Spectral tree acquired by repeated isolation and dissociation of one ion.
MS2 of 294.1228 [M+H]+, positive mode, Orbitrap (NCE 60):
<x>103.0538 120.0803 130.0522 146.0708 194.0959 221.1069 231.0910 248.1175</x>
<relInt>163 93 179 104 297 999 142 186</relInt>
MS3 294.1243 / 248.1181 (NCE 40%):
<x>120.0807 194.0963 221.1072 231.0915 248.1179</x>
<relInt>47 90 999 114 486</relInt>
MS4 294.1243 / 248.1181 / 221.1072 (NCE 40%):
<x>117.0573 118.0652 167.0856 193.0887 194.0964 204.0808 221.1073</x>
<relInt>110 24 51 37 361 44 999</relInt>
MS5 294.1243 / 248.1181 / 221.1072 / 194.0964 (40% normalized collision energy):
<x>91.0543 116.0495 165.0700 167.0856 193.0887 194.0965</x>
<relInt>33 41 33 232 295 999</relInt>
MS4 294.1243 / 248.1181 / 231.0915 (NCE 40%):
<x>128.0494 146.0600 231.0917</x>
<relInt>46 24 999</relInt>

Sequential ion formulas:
C17H16N3O2+, minus CH2O2 gives C16H14N3+, minus CHN gives C15H13N2+, minus CHN gives C14H12N+
C17H16N3O2+, minus CH2O2 gives C16H14N3+, minus H3N gives C16H11N2+
FORMULA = C17H15N3O2
SMILES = OC(=O)C(Cc1ccccc1)Nc1ncnc2ccccc12
NAME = 3-phenyl-2-[(quinazolin-4-yl)amino]propanoicacid
